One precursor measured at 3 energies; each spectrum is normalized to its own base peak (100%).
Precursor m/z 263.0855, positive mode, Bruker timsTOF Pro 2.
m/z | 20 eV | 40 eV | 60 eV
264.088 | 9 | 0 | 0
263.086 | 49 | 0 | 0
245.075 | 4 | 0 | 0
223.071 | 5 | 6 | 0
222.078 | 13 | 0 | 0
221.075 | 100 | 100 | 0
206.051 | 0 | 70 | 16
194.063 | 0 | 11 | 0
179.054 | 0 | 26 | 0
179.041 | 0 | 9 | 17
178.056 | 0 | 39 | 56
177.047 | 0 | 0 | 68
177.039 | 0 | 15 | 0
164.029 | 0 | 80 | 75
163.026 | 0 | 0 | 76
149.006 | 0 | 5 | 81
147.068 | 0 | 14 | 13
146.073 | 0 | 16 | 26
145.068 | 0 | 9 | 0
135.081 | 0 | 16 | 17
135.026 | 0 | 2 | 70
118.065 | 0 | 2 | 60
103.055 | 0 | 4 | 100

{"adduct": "[M+H]+", "fragments": "221.075 C11H13N2OS+, 206.051 C10H10N2OS+, 178.056 C9H10N2S+, 177.047 C9H9N2S+", "formula": "C13H14N2O2S", "smiles": "COc1ccc(-c2nc(NC(C)=O)sc2C)cc1"}
